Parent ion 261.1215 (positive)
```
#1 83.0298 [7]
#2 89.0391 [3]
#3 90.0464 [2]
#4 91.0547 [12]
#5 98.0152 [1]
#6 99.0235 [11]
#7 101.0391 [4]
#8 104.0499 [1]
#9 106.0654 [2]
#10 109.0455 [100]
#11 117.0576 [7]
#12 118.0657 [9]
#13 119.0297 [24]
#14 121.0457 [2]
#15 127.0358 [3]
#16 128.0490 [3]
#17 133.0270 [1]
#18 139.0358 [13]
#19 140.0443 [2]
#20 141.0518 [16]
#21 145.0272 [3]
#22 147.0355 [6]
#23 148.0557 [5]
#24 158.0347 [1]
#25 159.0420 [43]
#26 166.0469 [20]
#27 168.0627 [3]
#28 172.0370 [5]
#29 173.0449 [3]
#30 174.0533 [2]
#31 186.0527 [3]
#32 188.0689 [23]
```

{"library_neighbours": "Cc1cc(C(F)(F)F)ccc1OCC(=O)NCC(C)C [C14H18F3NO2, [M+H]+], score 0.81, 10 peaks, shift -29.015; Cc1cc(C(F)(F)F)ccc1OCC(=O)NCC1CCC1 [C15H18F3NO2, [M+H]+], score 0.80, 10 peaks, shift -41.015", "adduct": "[M+H]+", "candidate_formulas": "C14H19ClF2 (-0.4 ppm), C9H16F4N2O2 (-2.2 ppm), C12H15F3N2O (+2.2 ppm), C9H16N4O5 (+8.3 ppm), C7H18F2N4O2S (+9.1 ppm); 18 CHNOPSFCl formulas within 10 ppm", "formula": "C12H15F3N2O", "fragments": "188.0689 C9H9F3N+; 172.0370 C8H5F3N+; 159.0420 C8H6F3+; 148.0557 C9H7FN+; 139.0358 C8H5F2+; 119.0297 C8H4F+; 117.0576 C8H7N+; 91.0547 C7H7+", "smiles": "CCNC(=O)CNc1cccc(C(F)(F)F)c1C", "instrument": "Bruker timsTOF Pro 2", "collision_energy": "60 eV", "ccs": "157.3"}
